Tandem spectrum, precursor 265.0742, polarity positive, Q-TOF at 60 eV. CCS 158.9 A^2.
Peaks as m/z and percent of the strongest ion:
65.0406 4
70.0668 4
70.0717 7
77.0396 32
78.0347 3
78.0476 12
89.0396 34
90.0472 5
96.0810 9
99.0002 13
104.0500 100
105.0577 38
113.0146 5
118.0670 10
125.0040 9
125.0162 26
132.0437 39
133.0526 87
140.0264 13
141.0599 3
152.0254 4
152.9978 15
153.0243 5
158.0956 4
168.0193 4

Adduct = [M+H]+
Formula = C13H13ClN2O2
Smiles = Cc1ccc(N2C(=O)C3CCCN3C2=O)cc1Cl
